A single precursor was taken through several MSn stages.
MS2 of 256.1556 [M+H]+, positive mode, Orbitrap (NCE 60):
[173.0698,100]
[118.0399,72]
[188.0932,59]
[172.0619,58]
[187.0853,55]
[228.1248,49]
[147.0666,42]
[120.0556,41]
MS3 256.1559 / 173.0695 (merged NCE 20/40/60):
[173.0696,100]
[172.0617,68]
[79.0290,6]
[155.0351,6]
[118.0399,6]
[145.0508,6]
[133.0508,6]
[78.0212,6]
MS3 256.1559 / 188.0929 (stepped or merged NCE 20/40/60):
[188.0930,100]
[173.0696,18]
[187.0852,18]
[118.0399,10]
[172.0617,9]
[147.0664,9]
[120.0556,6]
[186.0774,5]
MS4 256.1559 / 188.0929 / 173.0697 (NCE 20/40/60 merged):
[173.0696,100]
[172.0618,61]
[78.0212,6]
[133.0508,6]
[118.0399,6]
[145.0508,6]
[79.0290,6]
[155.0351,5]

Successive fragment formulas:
C14H18N5+, minus C6H11 gives C8H7N5+
C14H18N5+, minus C5H8 gives C9H10N5+, minus CH3 gives C8H7N5+
{"formula": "C14H17N5", "smiles": "Cc1nn(C)c2nc(NCC3CCC3)c(C#N)cc12"}
